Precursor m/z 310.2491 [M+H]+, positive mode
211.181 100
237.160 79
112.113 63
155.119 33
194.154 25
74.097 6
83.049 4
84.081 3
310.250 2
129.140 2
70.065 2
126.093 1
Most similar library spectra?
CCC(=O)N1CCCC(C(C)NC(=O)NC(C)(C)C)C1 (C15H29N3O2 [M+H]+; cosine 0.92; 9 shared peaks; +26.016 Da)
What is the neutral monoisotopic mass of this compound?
309.2416
Composition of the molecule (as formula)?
C17H31N3O2
What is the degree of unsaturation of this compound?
4
Structural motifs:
amide; urea; piperidine
What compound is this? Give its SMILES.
CC(NC(=O)NC(C)(C)C)C1CCCN(C(=O)C2CCC2)C1
Instrument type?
Bruker timsTOF Pro 2
Energy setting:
stepped 20/40/60 eV
CCS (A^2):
178.5
